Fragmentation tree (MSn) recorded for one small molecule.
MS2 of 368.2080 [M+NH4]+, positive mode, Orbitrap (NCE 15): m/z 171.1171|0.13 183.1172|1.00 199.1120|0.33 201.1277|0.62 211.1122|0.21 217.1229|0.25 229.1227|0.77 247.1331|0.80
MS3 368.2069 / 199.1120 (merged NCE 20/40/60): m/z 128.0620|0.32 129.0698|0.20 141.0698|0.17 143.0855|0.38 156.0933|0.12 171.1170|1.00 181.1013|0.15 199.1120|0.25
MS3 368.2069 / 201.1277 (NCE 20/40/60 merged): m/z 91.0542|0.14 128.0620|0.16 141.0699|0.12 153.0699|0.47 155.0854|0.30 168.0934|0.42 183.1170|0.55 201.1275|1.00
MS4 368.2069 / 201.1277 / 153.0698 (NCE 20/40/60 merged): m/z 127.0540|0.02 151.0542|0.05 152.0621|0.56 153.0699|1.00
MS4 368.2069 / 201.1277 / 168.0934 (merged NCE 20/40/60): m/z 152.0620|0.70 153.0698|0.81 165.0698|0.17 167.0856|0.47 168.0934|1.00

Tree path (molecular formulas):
C19H30NO6+, minus C5H15NO5 gives C14H15O+
C19H30NO6+, minus C5H13NO5 gives C14H17O+, minus C2H8O gives C12H9+
C19H30NO6+, minus C5H13NO5 gives C14H17O+, minus CH5O gives C13H12+
- What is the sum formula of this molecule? C19H26O6
- Structural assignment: C=C(C)C(=O)OC1CC(CO)CCCC(CO)=CC2OC(=O)C(=C)C21
- Known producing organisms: Sigesbeckia orientalis, Parkinsonia aculeata
